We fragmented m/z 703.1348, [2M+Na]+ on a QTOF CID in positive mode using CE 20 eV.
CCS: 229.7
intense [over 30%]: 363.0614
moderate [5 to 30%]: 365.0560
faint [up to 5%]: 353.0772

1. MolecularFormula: C15H17FN2O2S2
